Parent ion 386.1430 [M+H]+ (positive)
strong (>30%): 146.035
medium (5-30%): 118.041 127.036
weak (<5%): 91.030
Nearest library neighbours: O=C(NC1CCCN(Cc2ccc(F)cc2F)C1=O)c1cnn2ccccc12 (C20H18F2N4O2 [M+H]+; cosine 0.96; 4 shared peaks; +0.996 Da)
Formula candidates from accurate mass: C19H17F2N5O2 (+1.8 ppm), C11H25Cl2N9S (+6.9 ppm), C24H17F2N3 (-8.6 ppm), C11H18F3N7O5 (+9.3 ppm); 111 CHNOPSFCl formulas within 10 ppm
Formula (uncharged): C19H17F2N5O2
Fragment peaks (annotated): 146.035 C7H4N3O+; 127.036 C7H5F2+
Which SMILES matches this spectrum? O=C(NC1CCCN(Cc2ccc(F)cc2F)C1=O)c1cnn2cccnc12
Instrument: Bruker timsTOF Pro 2
Which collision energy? 60 eV
CCS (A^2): 187.3
